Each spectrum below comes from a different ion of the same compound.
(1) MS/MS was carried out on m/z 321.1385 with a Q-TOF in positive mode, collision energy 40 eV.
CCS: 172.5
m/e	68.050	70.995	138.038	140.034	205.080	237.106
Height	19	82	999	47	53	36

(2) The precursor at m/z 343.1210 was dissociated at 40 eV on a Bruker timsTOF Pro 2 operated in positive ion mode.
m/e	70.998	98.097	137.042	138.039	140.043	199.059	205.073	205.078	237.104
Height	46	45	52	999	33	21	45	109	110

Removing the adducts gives 320.1312 from 321.1385 as [M+H]+; 320.1318 from 343.1210 as [M+Na]+.
{"formula": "C15H20N4O2S", "fragments": "from the [M+H]+ precursor, 237.106 C12H17N2OS+, 205.080 C11H13N2S+, 138.038 C7H8NS+", "smiles": "COC1CC(c2nc(C)no2)N(Cc2csc(C3CC3)n2)C1"}
